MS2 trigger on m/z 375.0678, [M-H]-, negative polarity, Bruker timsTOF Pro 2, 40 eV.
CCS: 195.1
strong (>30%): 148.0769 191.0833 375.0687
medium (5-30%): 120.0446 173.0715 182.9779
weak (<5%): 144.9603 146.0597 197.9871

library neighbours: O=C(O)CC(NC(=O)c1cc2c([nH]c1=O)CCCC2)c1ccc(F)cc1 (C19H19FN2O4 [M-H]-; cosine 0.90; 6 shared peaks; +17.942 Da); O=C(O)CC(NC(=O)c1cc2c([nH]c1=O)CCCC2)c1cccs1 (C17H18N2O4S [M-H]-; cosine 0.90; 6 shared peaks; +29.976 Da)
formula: C19H18Cl2N2O2
fragments: 191.0833 C10H11N2O2-, 173.0715 C10H9N2O-, 148.0769 C9H10NO-
groups: amide, benzene ring, pyridine, aryl chloride
name: N-(4,5-dichloro-2,3-dihydro-1H-inden-1-yl)-2-oxo-1,2,5,6,7,8-hexahydroquinoline-3-carboxamide
smiles: C1CCc2cc(C(=O)NC3CCc4c3ccc(Cl)c4Cl)c(=O)[nH]c2C1
